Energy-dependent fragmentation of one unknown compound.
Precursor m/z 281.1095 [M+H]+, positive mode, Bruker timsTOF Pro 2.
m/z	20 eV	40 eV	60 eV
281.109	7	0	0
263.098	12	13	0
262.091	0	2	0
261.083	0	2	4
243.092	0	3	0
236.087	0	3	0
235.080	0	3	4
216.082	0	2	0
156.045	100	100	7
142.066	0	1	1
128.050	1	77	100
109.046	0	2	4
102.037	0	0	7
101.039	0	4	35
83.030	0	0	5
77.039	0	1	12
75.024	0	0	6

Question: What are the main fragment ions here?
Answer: 263.098 C17H12FN2+, 156.045 C10H6NO+
Question: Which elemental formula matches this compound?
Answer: C17H13FN2O
Question: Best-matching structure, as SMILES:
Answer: Cc1cc(F)ccc1NC(=O)c1cccc2cccnc12
